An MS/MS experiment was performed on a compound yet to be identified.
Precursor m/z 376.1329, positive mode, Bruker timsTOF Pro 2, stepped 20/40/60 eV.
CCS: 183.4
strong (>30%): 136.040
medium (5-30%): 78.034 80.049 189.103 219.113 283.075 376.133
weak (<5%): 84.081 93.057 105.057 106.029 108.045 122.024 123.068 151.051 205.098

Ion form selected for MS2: [M+H]+. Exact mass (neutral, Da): 375.1253. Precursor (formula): C18H22N3O4S+. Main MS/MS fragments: 283.075 C12H15N2O4S+; 219.113 C12H15N2O2+; 189.103 C11H13N2O+; 136.040 C7H6NO2+; 78.034 C5H4N+. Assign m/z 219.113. C12H15N2O2+. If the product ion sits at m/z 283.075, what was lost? C6H7N. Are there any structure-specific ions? 84.081 = tetrahydropyridinium (piperidine type). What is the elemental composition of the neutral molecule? C18H21N3O4S. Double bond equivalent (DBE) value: 10. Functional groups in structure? amide; methoxy; aniline nitrogen; sulfonamide; benzene ring; pyridine; piperidine. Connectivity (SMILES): COc1ncccc1C(=O)N1CCCC(S(=O)(=O)Nc2ccccc2)C1. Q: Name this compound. 1-(2-methoxypyridine-3-carbonyl)-N-phenylpiperidine-3-sulfonamide.
